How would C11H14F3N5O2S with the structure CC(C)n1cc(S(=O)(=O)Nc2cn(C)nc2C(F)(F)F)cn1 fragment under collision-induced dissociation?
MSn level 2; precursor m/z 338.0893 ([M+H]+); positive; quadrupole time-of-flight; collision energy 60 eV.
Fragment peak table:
strong (>30%): 68.038 69.046 70.053 117.027 137.052 138.048 145.048 164.043 164.062 165.054 192.068
medium (5-30%): 144.037
